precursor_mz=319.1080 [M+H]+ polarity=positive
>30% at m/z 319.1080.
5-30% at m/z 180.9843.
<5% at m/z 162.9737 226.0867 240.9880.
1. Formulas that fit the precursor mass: C11H16ClFN6O2 (0.0 ppm), C19H14N2O3 (+0.9 ppm), C10H23ClN2O5S (-2.8 ppm), C8H17ClF2N6O3 (-3.6 ppm), C14H14F4N2O2 (+5.0 ppm); 35 CHNOPSFCl formulas within 5 ppm
2. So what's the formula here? C19H14N2O3
3. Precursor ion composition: C19H15N2O3+
4. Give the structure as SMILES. Cc1ccc2nc(-c3ccc(NC(=O)c4ccco4)cc3)oc2c1
5. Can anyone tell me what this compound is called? N-[4-(6-methyl-1,3-benzoxazol-2-yl)phenyl]-2-furamide
6. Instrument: Orbitrap ID-X
7. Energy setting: NCE 20%
